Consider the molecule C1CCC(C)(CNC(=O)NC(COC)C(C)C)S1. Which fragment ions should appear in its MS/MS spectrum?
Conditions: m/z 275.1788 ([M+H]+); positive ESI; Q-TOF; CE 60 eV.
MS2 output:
mass/charge,Relative
73.0104,263
77.0383,187
79.0540,598
81.0699,999
87.0260,142
115.0581,848
Collision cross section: 163.4
